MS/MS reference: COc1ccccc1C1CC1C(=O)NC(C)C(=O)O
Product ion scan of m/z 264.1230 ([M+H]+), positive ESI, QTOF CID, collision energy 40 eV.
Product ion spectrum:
# Small, 0-5%
142.0413 [C10H6O+]	127.0549 [C10H7+]	119.0865 [C9H11+]	116.0633 [C9H8+]	107.0498 [C7H7O+]	104.0627 [C8H8+]
# Medium, 5-30%
175.0758 [C11H11O2+]	157.0657 [C11H9O+]	147.0809 [C10H11O+]	144.0567 [C10H8O+]	143.0493 [C10H7O+]	132.0580 [C9H8O+]	131.0501 [C9H7O+]	128.0628 [C10H8+]	117.0704 [C9H9+]	115.0547 [C9H7+]	91.0552 [C7H7+]
# Large, 30-100%
160.0522 [C10H8O2+]
